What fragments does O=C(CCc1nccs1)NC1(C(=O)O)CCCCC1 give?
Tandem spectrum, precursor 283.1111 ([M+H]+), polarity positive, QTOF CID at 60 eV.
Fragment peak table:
79.055 0.03
81.070 0.04
86.006 0.03
98.007 0.66
98.097 0.04
100.003 0.04
112.022 1.00
114.018 0.05
140.017 0.19
Ion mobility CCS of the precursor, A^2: 163.7
